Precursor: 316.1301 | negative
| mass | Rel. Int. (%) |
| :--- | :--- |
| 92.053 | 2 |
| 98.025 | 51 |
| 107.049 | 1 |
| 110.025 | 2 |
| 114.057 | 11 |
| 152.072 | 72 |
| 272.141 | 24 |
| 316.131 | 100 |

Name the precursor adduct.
[M-H]-
Candidate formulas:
C16H19N3O4 (-0.6 ppm), C9H16FN9O3 (+4.3 ppm), C15H24ClNO4 (-6.3 ppm); 41 CHNOPSFCl formulas within 10 ppm
Write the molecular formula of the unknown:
C16H19N3O4
Annotate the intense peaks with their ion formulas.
272.141 C15H18N3O2-; 152.072 C8H10NO2-; 98.025 C4H4NO2-
Please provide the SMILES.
O=C(O)C1CCN(C(=O)C2CC(=O)N(Cc3ccccn3)C2)C1
MS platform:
Bruker timsTOF Pro 2
Which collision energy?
stepped 20/40/60 eV
CCS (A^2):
173.8
